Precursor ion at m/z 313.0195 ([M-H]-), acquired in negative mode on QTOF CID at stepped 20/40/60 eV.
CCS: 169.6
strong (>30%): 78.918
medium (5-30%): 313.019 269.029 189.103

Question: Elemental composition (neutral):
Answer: C12H15BrN2O3
Question: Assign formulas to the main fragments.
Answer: 269.029 C11H14BrN2O-; 189.103 C11H13N2O-; 78.918 Br-
Question: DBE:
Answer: 6
Question: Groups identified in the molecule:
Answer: carboxylic acid; amide; pyridine; aryl bromide
Question: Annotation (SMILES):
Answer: CCC(C)C(NC(=O)c1ccc(Br)cn1)C(=O)O
Question: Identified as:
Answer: (2S,3S)-2-[(5-bromopyridin-2-yl)formamido]-3-methylpentanoic acid
